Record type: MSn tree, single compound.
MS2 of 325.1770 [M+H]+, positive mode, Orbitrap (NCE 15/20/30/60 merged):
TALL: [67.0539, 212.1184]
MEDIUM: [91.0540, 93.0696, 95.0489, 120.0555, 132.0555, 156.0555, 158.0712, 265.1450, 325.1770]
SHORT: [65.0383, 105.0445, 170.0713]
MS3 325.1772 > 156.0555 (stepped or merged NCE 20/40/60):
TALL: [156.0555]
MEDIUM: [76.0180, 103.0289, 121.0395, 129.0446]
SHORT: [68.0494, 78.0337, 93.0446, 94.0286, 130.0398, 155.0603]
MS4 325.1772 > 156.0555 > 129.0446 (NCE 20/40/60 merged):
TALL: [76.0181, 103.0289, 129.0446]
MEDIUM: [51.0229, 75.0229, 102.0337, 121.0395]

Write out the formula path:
C17H21N6O+ -(C8H15N3O)-> C9H6N3+ -(CHN)-> C8H5N2+
Which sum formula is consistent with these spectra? C17H20N6O. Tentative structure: C1C2CCC(CC1n1cc(COC)nn1)N2c1ncccc1C#N.
